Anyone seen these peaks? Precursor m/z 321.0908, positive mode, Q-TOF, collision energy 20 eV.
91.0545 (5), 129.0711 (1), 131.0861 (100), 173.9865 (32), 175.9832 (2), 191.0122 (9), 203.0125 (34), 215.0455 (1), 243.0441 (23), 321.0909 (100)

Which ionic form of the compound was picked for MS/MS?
[M+H]+
Formula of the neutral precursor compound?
C15H16N2O4S
Do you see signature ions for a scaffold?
91.0545 = benzyl/tropylium
Key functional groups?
amide; sulfonamide; benzene ring; pyrrolidine; furan
Which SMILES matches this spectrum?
NS(=O)(=O)c1ccc(C(=O)N2CCCC2c2ccccc2)o1
